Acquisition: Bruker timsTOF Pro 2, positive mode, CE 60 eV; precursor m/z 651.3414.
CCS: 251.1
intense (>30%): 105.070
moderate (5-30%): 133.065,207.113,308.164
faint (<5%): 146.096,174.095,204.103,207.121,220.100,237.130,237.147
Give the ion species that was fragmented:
[2M+H]+
What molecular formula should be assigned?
C20H23NO3
What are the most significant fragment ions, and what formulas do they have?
308.164 C20H22NO2+; 133.065 C9H9O+; 105.070 C8H9+
SMILES:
Cc1ccc(CN(CCO)C(=O)C2OCCc3ccccc32)cc1
